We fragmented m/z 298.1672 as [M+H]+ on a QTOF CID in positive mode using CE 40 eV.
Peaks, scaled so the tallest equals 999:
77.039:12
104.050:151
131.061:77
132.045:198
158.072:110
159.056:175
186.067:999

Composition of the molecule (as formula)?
C16H19N5O
Canonical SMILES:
Cc1cc(-n2cncn2)ccc1C(=O)N1CCC2CNCC21
